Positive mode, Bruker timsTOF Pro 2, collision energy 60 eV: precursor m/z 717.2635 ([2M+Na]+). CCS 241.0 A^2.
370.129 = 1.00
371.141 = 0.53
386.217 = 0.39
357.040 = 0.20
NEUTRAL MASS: 347.1367
FORMULA: C16H23F2NO3S
RDBE: 5
